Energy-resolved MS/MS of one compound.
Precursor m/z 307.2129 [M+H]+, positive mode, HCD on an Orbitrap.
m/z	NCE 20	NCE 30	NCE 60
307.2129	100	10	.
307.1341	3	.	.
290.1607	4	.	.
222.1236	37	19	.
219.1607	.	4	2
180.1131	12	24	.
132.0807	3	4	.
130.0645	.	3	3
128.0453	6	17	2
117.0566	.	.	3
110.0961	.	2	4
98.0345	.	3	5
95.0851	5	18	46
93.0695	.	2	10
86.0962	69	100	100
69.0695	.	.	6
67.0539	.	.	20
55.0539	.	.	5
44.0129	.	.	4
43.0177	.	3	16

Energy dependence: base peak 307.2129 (C16H27N4O2+) at low CE -> 86.0962 (C5H12N+) at high CE.
FRAGMENTS: 222.1236 C11H16N3O2+; 180.1131 C9H14N3O+; 128.0453 C4H6N3O2+; 95.0851 C7H11+; 86.0962 C5H12N+; 67.0539 C5H7+; 43.0177 C2H3O+
FORMULA: C16H26N4O2
NAME: 5-methyl-N-{[1-(piperidin-1-yl)cyclohexyl]methyl}-1,2,4-oxadiazole-3-carboxamide
SMILES: N(CC1(N2CCCCC2)CCCCC1)C(=O)c1noc(C)n1
